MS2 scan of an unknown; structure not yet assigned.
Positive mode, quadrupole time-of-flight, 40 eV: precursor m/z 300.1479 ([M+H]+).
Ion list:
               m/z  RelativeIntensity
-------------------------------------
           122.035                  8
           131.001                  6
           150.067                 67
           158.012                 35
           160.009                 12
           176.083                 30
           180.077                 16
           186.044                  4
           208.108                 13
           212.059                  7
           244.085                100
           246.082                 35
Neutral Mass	299.1401
Formula	C14H22ClN3O2
Rdbe	5
Smiles	C1CN(c2cnn(C(C)(C)C)c(=O)c2Cl)CCC1OC
Name	2-tert-butyl-4-chloro-5-(4-methoxypiperidin-1-yl)-2,3-dihydropyridazin-3-one
